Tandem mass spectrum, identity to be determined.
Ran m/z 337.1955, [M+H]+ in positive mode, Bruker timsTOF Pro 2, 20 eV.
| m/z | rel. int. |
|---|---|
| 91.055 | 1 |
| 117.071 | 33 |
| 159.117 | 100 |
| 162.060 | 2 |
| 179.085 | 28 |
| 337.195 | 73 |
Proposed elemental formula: C18H28N2O2S
Canonical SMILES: C1(C)(C)C(NCC2CCN(S(C)(=O)=O)C2)CC1c1ccccc1
